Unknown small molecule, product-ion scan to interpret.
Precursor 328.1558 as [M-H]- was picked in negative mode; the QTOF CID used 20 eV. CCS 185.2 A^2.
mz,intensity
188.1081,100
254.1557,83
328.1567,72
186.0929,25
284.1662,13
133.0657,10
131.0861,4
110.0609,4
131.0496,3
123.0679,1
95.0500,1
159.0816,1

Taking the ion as [M-H]-, the neutral mass is 328.1558 + 1.0073 = 329.1631 Da.
37 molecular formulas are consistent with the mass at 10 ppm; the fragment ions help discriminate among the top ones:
C12H23N7O2S -1.0 ppm, 100%
C19H23NO4 +1.1 ppm, 100%
C16H24FNO5 -2.4 ppm, 100%
C13H24N5O3P +4.3 ppm, 100%
C12H20FN7O3 +5.8 ppm, 100%
Fragment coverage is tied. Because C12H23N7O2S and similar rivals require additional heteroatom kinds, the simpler C19H23NO4 is chosen (+1.1 ppm; RDBE 9).
Fragment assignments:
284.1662 C18H22NO2-, loss of carbon dioxide (CO2)
254.1557 C17H20NO-, loss of C2H2O3
188.1081 C12H14NO-, loss of C7H8O3
186.0929 C12H12NO-, loss of C7H10O3
133.0657 C9H9O-, loss of C10H13NO3
Structural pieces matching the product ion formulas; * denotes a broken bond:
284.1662 *c1oc(CN2CCC(c3ccccc3)C(CO)C2)cc1C
254.1557 *c1oc(CN2CCC(c3ccccc3)C(*)C2)cc1C
188.1081 *N1CCC(c2ccccc2)C(CO)C1
133.0657 *C(CO)C(*)c1ccccc1
Conclusion: rac-5-{[(3R,4R)-3-(hydroxymethyl)-4-phenylpiperidin-1-yl]methyl}-3-methylfuran-2-carboxylic acid, C19H23NO4, Cc1cc(CN2CCC(c3ccccc3)C(CO)C2)oc1C(=O)O.
